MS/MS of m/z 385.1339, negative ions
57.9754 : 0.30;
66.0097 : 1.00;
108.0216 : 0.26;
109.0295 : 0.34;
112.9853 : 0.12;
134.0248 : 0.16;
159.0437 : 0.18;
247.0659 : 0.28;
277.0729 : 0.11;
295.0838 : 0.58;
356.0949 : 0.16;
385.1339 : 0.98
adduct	[M-H]-
neutral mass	386.1413
formula	C19H22N4O3S
precursor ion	C19H21N4O3S-
smiles	CCOc1cc(C2C3=C(CCCC3=O)Nc3nc(SCC)nn32)ccc1O
instrument	Orbitrap ID-X, MSn scans merged into one pseudo-MS2
collision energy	NCE 20/40/45/60 merged
